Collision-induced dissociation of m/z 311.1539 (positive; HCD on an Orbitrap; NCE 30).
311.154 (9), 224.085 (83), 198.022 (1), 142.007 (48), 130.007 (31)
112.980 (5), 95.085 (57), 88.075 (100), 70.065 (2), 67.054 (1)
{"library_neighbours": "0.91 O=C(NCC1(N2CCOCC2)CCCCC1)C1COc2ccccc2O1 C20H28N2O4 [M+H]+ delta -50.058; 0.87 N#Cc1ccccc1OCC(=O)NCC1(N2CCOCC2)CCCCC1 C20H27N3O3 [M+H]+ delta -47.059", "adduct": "[M+H]+", "neutral_mass": "310.1463", "formula": "C14H22N4O2S", "fragments": "224.085 C10H14N3OS+; 142.007 C4H4N3OS+; 130.007 C3H4N3OS+; 112.980 C3HN2OS+; 95.085 C7H11+; 88.075 C4H10NO+", "smiles": "O=C(NCC1(N2CCOCC2)CCCCC1)c1cnsn1"}
